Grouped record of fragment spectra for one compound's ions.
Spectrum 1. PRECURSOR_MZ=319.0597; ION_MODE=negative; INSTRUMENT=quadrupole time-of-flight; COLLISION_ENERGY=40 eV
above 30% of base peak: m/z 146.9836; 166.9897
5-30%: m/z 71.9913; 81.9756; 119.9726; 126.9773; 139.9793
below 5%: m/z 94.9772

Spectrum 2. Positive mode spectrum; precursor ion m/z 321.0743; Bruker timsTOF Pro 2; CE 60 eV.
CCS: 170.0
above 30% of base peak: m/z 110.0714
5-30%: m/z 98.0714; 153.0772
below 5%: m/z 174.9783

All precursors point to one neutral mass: 320.0670 from 319.0597 as [M-H]-; 320.0670 from 321.0743 as [M+H]+.
Formula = C10H11F3N6OS
Fragments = from the [M-H]- precursor, 166.9897 C4H2F3N2S-, 146.9836 C4HF2N2S-, 126.9773 C4FN2S-, 81.9756 C3NS-
Smiles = Cc1nnc(CNC(=O)Nc2nc(C(F)(F)F)cs2)n1C
